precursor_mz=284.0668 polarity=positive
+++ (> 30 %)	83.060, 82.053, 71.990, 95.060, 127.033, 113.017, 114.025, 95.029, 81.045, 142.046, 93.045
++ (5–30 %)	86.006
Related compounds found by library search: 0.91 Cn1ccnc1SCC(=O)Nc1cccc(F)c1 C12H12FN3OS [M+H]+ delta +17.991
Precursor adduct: [M+H]+
MolecularFormula: C12H11F2N3OS
Calculated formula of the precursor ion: C12H12F2N3OS+
What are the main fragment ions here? 127.033 C5H7N2S+; 114.025 C4H6N2S+; 113.017 C4H5N2S+; 95.029 C6H4F+; 83.060 C4H7N2+; 82.053 C4H6N2+; 81.045 C4H5N2+; 71.990 C2H2NS+
What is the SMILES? n1ccn(C)c1SCC(=O)Nc1c(F)cccc1F
What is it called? N-(2,6-difluorophenyl)-2-[(1-methyl-1H-imidazol-2-yl)sulfanyl]acetamide
MS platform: Bruker timsTOF Pro 2
CE: 60 eV
CCS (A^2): 157.8
